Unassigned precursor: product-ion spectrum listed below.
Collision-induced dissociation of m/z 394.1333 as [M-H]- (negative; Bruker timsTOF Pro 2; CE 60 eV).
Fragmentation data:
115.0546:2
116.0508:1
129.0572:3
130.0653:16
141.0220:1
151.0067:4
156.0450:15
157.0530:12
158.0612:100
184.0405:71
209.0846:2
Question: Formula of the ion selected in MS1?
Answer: C22H21ClN3O2-
Question: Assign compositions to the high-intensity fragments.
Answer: 184.0405 C11H6NO2-; 158.0612 C10H8NO-; 130.0653 C9H8N-
Question: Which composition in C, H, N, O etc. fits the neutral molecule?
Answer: C22H22ClN3O2
Question: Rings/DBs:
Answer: 13
Question: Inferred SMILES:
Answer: O=C(Cc1cc2ccccc2[nH]c1=O)Nc1cc(Cl)ccc1N1CCCCC1
